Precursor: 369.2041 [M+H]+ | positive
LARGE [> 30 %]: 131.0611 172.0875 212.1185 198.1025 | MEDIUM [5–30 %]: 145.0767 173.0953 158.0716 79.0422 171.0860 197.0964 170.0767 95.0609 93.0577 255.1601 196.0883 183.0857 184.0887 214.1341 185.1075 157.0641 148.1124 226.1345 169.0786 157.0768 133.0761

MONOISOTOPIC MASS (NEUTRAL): 368.1961. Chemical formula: C19H24N6O2. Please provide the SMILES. COCc1noc(CN2Cc3cnn(-c4ccncc4)c3CC(C)(C)C2)n1. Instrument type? Bruker timsTOF Pro 2. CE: 60 eV. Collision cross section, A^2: 191.4.
